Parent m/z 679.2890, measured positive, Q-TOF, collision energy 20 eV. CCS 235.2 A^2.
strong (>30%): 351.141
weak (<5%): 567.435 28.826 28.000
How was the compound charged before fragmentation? [2M+Na]+
Molecule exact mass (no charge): 328.1511
Give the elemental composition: C15H19F3N4O
Give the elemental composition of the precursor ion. C30H38F6N8NaO2+
For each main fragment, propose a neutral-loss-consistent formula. 351.141 C15H19F3N4NaO+
